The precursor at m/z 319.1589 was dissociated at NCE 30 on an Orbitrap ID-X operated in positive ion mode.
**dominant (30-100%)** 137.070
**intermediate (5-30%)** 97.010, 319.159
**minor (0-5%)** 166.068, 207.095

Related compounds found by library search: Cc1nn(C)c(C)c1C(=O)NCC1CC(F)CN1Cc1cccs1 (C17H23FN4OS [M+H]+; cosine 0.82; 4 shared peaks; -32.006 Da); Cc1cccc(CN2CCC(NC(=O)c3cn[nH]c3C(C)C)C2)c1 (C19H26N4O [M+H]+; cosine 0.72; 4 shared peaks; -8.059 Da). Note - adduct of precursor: [M+H]+. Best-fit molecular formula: C16H22N4OS. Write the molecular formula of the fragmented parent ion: C16H23N4OS+. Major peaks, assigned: 166.068 C9H12NS+; 137.070 C7H9N2O+; 97.010 C5H5S+. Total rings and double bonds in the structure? 8. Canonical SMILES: C(c1ccsc1)N1CCC(NC(=O)c2c(C)nn(C)c2C)C1.
